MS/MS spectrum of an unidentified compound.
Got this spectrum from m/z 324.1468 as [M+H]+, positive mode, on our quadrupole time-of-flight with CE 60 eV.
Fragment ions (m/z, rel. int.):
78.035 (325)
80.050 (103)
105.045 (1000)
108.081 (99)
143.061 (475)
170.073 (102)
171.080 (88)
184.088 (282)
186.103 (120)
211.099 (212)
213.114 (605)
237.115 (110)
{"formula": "C17H17N5O2", "smiles": "Cc1nc(-c2ccccn2)nc(N2CC3C(=O)NC(=O)C3C2)c1C"}
